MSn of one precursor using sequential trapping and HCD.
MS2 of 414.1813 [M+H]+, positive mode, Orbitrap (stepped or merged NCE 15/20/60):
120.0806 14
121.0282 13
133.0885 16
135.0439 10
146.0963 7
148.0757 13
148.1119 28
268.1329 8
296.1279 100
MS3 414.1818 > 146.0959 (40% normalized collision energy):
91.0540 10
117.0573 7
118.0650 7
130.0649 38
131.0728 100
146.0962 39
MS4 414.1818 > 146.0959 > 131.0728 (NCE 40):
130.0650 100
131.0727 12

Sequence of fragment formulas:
C25H24N3O3+ -(C15H12N2O3)-> C10H12N+ -(CH3)-> C9H9N+
Formula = C25H23N3O3
Smiles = CCc1cccc(C)c1NC(=O)COc1ccccc1C(=O)Nc1ccc(C#N)cc1
